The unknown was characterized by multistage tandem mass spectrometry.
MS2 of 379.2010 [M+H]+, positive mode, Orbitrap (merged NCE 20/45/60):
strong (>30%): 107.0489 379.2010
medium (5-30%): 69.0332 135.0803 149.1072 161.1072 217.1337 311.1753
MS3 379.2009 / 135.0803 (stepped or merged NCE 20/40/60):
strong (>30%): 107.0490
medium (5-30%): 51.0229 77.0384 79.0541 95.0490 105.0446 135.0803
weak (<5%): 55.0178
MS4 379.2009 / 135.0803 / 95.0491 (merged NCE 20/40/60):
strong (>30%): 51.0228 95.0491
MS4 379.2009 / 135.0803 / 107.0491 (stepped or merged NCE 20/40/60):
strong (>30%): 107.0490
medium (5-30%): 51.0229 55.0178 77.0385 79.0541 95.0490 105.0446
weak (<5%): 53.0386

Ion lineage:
C23H27N2O3+, minus C14H16N2O2 gives C9H11O+, minus C3H4 gives C6H7O+
C23H27N2O3+, minus C14H16N2O2 gives C9H11O+, minus C2H4 gives C7H7O+
- Formula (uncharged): C23H26N2O3
- Report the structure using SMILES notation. CCOc1ccc(CC(=O)Nc2ccc3c(c2)CCCN3C(=O)C2CC2)cc1
